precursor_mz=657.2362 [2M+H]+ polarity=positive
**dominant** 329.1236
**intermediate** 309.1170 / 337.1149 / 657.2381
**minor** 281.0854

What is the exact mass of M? 328.1147. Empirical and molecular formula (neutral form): C14H15F3N4O2. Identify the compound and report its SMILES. CN1C(=O)NC2CN(C(=O)c3ccncc3C(F)(F)F)CCC21. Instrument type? Bruker timsTOF Pro 2. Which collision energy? 20/40/60 eV combined. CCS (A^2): 228.2.
